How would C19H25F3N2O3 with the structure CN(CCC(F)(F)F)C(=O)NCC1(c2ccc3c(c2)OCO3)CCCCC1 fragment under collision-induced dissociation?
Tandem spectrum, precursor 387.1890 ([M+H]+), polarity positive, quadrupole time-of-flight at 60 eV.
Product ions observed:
high [over 30%]: 90.0352 / 135.0445 [C8H7O2+]
mid [5 to 30%]: 77.0388 [C6H5+] / 79.0545 [C6H7+] / 105.0336 [C7H5O+] / 128.0685 [C4H9F3N+] / 154.0474 [C5H7F3NO+]
low [up to 5%]: 77.0201 [C3H3F2+] / 95.0857 [C7H11+]
Ion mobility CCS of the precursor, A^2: 182.8
